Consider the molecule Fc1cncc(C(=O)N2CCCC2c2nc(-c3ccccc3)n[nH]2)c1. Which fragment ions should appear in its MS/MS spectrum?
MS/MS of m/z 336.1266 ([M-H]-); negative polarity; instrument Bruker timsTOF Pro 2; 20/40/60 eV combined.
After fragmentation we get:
139.031 7 C6H4FN2O-
184.088 65 C11H10N3-
196.088 40 C12H10N3-
336.127 100 C18H15FN5O-
